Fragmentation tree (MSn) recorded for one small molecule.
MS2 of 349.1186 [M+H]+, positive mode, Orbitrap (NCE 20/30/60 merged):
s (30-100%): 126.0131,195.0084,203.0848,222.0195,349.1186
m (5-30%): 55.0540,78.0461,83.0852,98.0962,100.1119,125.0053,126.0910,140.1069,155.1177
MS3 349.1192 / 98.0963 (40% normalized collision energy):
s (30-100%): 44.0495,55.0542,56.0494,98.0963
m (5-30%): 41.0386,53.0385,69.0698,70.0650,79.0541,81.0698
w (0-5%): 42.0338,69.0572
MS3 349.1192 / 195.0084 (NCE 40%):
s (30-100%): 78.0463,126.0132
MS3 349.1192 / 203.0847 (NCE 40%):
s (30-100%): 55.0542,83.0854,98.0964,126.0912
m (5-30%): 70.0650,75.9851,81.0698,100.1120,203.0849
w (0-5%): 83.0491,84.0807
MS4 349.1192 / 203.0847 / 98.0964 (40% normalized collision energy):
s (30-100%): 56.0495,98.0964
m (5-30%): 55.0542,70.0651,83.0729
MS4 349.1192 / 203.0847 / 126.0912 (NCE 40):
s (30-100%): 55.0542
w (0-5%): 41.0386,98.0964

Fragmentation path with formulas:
C15H20F3N2O2S+, minus C9H8F3NO2S gives C6H12N+
C15H20F3N2O2S+, minus C7H5F3 gives C8H15N2O2S+, minus C2H3NO2S gives C6H12N+
C15H20F3N2O2S+, minus C7H5F3 gives C8H15N2O2S+, minus CH3NOS gives C7H12NO+
{"formula": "C15H19F3N2O2S", "smiles": "O=C(CN=S(=O)(c1ccccc1)C(F)(F)F)N1CCCCCC1"}
